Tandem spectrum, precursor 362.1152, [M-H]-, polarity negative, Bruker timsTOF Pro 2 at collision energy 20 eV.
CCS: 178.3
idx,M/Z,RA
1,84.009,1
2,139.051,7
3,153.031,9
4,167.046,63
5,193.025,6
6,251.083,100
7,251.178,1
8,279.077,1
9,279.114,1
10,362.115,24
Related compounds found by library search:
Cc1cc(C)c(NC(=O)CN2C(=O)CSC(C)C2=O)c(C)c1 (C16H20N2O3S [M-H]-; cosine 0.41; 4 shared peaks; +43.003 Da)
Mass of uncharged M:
363.1219
Anyone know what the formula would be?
C20H17N3O4
Predicted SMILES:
O=C(CN1C(=O)C(=O)N(C2CC2)C1=O)Nc1ccccc1-c1ccccc1
